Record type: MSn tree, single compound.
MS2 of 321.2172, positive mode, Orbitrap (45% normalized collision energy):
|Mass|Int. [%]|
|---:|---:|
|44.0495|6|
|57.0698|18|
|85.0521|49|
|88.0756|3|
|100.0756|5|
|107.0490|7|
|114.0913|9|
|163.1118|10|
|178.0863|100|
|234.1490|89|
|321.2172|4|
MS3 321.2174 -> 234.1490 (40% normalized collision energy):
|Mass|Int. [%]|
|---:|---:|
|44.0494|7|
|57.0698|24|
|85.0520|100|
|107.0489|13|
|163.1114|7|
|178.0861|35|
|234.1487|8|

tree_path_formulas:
C18H29N2O3+ -(C4H9NO)-> C14H20NO2+
Adduct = [M+H]+
Formula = C18H28N2O3
Smiles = C(=O)(COc1ccc(C(C)(C)C)cc1)NCCN1CCOCC1
